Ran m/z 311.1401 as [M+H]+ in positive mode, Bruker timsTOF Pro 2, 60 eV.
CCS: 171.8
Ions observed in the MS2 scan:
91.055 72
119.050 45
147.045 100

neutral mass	310.1317
precursor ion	C18H19N2O3+
fragments	147.045 C9H7O2+, 119.050 C8H7O+, 91.055 C7H7+
diagnostic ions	91.055 = benzyl/tropylium
formula	C18H18N2O3
rdbe	11
groups	amide; benzene ring
smiles	NC(=O)CCN(C(=O)c1ccc2c(c1)CCO2)c1ccccc1
